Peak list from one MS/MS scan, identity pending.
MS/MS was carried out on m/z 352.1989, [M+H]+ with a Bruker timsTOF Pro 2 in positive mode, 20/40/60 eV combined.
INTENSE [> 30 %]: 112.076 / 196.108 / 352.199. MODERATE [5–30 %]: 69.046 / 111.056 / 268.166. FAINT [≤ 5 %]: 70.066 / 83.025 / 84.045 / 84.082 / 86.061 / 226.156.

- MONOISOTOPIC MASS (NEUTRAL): 351.1907
- Parent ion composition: C16H26N5O4+
- Major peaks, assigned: 268.166 C13H22N3O3+, 196.108 C9H14N3O2+, 112.076 C6H10NO+, 111.056 C5H7N2O+, 69.046 C3H5N2+
- Assign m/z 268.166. C13H22N3O3+
- The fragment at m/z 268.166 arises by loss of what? C3H4N2O
- What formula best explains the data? C16H25N5O4
- Anyone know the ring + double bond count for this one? 7
- Predicted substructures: amide, tertiary amine, piperazine, morpholine
- Proposed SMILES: C1CN(C(=O)CN2CC(C)OC(c3nc(C)no3)C2)CCN1C(C)=O
